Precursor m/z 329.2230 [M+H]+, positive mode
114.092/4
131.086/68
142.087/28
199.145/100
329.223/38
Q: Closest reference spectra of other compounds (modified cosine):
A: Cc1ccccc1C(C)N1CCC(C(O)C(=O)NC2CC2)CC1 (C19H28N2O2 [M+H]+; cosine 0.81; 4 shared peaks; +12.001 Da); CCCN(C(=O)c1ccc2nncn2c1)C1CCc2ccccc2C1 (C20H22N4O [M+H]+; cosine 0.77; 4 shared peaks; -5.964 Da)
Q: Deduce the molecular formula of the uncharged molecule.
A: C20H28N2O2
Q: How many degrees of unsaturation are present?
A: 8
Q: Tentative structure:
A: C(O)(C(=O)NC1CC1)C1CCN(C2CCCc3ccccc32)CC1
Q: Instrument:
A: Bruker timsTOF Pro 2
Q: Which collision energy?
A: 20 eV
Q: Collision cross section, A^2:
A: 177.4
